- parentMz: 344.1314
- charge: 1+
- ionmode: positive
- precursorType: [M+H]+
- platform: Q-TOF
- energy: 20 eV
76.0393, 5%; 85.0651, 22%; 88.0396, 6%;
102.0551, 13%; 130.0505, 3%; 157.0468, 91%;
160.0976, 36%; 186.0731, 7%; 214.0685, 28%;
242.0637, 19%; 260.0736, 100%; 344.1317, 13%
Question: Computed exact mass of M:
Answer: 343.1231
Question: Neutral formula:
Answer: C16H19F2NO5
Question: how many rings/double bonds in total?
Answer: 7
Question: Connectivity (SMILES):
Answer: CC(Oc1ccc(F)c(F)c1)C(=O)N(CC(=O)O)C1CCOCC1
